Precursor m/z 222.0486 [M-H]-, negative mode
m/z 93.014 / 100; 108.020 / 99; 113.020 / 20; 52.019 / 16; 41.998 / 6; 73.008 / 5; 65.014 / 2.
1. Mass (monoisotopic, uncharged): 223.0557
2. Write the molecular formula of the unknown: C10H7F2N3O
3. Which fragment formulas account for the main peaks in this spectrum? 113.020 C6H3F2-, 108.020 C4H2N3O-, 93.014 C6H2F-
4. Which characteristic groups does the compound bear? amide, benzene ring, pyrazole, aryl fluoride
5. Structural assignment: O=C(Nc1ccn[nH]1)c1c(F)cccc1F
6. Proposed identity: CRAC intermediate 1
7. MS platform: Orbitrap ID-X
8. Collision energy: NCE 60%
